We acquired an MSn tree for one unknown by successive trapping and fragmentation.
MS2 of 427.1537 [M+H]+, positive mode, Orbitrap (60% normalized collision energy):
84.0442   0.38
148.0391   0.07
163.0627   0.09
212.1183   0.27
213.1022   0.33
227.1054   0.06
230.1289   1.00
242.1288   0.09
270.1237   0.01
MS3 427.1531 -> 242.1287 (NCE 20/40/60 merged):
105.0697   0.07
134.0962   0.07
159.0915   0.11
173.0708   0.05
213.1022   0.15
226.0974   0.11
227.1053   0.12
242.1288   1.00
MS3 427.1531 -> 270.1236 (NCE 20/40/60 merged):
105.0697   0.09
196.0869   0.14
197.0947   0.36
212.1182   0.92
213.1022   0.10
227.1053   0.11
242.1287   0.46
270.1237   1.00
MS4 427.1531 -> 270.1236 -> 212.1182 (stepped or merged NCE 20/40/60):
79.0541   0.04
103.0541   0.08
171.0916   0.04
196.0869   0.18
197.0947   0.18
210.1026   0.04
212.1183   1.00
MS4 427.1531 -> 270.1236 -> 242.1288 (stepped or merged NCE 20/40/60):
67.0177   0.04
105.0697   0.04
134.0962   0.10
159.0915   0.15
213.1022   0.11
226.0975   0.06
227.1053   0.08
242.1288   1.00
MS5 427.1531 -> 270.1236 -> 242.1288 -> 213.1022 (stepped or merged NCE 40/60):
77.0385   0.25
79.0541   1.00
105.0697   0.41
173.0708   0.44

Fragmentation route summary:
C22H24ClN4O3+ -(C8H8ClNO2)-> C14H16N3O+
C22H24ClN4O3+ -(C7H8ClNO)-> C15H16N3O2+ -(C2H2O2)-> C13H14N3+
C22H24ClN4O3+ -(C7H8ClNO)-> C15H16N3O2+ -(CO)-> C14H16N3O+ -(CH3N)-> C13H13N2O+
What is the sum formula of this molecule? C22H23ClN4O3. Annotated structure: COc1ccc(NC(=O)Cn2c(Nc3cc(C)cc(C)c3)nc(C)cc2=O)cc1Cl.
